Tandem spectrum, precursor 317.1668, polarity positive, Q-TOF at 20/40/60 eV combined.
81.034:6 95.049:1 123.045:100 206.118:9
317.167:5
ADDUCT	[M+H]+
CANDIDATE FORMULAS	C20H25ClO (+0.4 ppm), C18H21FN2O2 (+2.6 ppm), C13H22ClFN6 (+5.3 ppm); 34 CHNOPSFCl formulas within 10 ppm
FORMULA	C18H21FN2O2
FRAGMENTS	206.118 C12H16NO2+; 123.045 C7H7O2+; 81.034 C5H5O+
SMILES	Cc1cc(C(=O)N2CCC(Nc3ccccc3F)CC2)c(C)o1
NAME	1-(2,5-dimethylfuran-3-carbonyl)-N-(2-fluorophenyl)piperidin-4-amine
